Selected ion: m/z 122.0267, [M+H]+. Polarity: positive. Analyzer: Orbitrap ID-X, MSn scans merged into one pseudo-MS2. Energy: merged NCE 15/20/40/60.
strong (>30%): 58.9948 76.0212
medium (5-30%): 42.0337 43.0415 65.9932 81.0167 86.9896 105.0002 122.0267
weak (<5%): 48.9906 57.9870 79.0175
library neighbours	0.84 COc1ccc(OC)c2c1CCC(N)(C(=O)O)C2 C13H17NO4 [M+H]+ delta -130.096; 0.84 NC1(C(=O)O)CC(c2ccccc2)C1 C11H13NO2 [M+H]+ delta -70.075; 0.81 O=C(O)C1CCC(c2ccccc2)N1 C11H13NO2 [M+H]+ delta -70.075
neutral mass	121.0197
formula	C3H7NO2S
fragments	105.0002 C3H5O2S+; 86.9896 C3H3OS+; 76.0212 C2H6NS+; 58.9948 C2H3S+; 42.0337 C2H4N+
rdbe	1
groups	carboxylic acid, primary amine, thiol
smiles	NC(CS)C(=O)O
name	L-cysteine
reported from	Homo sapiens, Escherichia coli, Spinacia oleracea and 5 more
